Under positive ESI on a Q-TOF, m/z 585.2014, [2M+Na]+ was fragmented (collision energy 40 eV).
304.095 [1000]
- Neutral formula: C14H16FNO4
- Give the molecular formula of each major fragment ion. 304.095 C14H16FNNaO4+
- From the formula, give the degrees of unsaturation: 7
